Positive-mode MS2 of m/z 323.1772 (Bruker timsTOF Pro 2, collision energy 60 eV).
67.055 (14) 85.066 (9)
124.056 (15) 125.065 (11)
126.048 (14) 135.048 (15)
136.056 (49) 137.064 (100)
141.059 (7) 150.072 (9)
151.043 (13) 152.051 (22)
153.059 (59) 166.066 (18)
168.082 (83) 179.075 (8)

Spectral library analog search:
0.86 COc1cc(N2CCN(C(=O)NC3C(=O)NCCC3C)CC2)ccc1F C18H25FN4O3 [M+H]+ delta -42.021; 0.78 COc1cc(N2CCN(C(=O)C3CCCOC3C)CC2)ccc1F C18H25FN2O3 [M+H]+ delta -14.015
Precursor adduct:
[M+H]+
Formulas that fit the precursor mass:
C17H23FN2O3 (+2.0 ppm), C10H26N8S2 (-7.0 ppm), C12H26N4O4S (+7.6 ppm); 28 CHNOPSFCl formulas within 10 ppm
Which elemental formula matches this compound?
C17H23FN2O3
Precursor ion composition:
C17H24FN2O3+
Total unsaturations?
7
Substructures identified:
amide; methoxy; aniline nitrogen; benzene ring; piperazine; aryl fluoride
Report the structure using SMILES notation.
COc1cc(N2CCN(C(=O)C3CCCOC3)CC2)ccc1F
